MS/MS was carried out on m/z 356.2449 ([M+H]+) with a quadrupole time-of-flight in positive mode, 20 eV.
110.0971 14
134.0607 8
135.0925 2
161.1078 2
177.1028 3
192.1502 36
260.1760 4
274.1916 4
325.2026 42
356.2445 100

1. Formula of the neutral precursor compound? C20H29N5O
2. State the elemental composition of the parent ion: C20H30N5O+
3. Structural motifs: amide, tertiary amine, pyridine, piperidine, pyrazole
4. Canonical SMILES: CCc1cnccc1C(=O)N(C)CC1CCCN(C)C1c1ccnn1C
